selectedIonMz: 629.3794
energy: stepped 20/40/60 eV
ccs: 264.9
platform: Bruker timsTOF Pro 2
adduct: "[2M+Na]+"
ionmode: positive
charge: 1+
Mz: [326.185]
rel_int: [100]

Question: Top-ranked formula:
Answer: C17H25N3O2
Question: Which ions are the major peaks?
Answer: 326.185 C17H25N3NaO2+
